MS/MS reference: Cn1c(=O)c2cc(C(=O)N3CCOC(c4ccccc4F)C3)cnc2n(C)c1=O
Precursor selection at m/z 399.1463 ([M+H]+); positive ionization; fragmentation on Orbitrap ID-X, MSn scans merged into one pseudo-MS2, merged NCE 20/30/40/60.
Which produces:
218.0561:100[C10H8N3O3+] 161.0344:38[C8H5N2O2+] 93.0447:25 78.0338:20 105.0446:15 133.0395:13 190.0609:12[C9H8N3O2+] 262.0823:9[C12H12N3O4+] 164.0870:7[C10H11FN+] 162.0661:6[C8H8N3O+] 399.1458:5[C20H20FN4O4+] 147.0427:4[C7H5N3O+] 106.0287:4 51.0229:3[C4H3+] 180.0820:3[C10H11FNO+] 175.0377:3[C8H5N3O2+]
